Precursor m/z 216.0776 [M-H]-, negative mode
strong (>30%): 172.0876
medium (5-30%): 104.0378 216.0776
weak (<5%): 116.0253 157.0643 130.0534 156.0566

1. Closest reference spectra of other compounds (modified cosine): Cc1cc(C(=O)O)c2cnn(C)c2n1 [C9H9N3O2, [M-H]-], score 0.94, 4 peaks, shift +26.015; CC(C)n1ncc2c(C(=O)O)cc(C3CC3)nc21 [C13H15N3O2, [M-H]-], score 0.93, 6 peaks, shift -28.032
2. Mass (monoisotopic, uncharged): 217.0851
3. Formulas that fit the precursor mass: C11H11N3O2 (-1.2 ppm), C8H15ClF3N (+1.7 ppm), C6H12ClN7 (+2.8 ppm), C6H11F4N3O (+4.8 ppm)
4. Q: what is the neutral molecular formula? C11H11N3O2
5. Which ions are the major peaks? 172.0876 C10H10N3-, 157.0643 C9H7N3-, 116.0253 C6H2N3-
6. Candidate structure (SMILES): Cn1ncc2c(C(=O)O)cc(C3CC3)nc21
7. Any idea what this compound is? 6-cyclopropyl-1-methyl-1H-pyrazolo[3,4-b]pyridine-4-carboxylic acid
8. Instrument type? Orbitrap ID-X
9. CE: NCE 20/30/60 merged
